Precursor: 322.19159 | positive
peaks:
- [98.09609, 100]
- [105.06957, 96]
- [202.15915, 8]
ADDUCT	[M+H]+
NEUTRAL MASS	321.1841
FORMULA	C20H23N3O
FRAGMENTS	202.15915 C14H20N+; 105.06957 C8H9+; 98.09609 C6H12N+
SMILES	CC(c1ccccc1)N1CCC(COc2cc(C#N)ccn2)CC1
INSTRUMENT	Orbitrap ID-X
COLLISION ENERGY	NCE 30
